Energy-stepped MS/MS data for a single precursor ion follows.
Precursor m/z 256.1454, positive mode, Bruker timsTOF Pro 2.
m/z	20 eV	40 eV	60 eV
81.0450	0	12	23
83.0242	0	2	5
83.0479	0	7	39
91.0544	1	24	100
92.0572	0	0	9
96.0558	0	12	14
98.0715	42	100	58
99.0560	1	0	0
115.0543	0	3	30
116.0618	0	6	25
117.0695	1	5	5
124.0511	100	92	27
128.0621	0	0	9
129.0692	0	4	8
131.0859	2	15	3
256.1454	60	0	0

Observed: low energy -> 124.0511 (C5H6N3O+) base peak; high energy -> 91.0544 (C7H7+) base peak.
ADDUCT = [M+H]+
FORMULA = C15H17N3O
SMILES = Cn1nccc1NC(=O)CC1CC1c1ccccc1
